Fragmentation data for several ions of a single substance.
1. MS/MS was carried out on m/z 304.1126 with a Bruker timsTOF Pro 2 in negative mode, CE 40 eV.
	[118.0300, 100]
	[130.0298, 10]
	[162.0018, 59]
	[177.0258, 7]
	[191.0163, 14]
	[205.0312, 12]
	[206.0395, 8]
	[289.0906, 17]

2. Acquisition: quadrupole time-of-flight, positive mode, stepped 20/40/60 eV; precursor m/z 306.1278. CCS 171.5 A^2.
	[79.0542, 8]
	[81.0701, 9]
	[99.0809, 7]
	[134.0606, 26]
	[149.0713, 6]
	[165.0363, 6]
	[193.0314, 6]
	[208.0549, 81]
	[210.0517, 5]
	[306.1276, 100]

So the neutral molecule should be 305.1199 from 304.1126 as [M-H]-; 305.1205 from 306.1278 as [M+H]+.
Which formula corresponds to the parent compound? C15H19N3O2S. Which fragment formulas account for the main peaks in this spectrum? from the [M+H]+ precursor, 208.0549 C9H10N3OS+; 99.0809 C6H11O+; 81.0701 C6H9+; 79.0542 C6H7+. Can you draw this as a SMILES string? COc1ccc(-c2nc(SCC3CCCCO3)n[nH]2)cc1.
